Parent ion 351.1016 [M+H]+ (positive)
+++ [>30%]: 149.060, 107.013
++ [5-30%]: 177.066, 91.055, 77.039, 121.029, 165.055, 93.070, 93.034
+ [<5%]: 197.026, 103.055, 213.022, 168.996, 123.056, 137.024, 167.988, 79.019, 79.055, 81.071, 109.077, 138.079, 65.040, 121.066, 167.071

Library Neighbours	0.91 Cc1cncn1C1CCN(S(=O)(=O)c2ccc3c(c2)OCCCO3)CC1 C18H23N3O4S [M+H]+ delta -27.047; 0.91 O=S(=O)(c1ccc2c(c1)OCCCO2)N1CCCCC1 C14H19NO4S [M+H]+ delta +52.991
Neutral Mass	350.0936
Formula	C16H18N2O5S
Fragments	149.060 C9H9O2+, 121.029 C7H5O2+, 107.013 C6H3O2+, 91.055 C7H7+, 77.039 C6H5+
Smiles	c1cc2c(cc1S(=O)(=O)Nc1c(C)noc1C1CC1)OCCCO2
Name	N-(5-cyclopropyl-3-methyl-1,2-oxazol-4-yl)-3,4-dihydro-2H-1,5-benzodioxepine-7-sulfonamide
Instrument	Bruker timsTOF Pro 2
Collision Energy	40 eV
Ccs	179.7
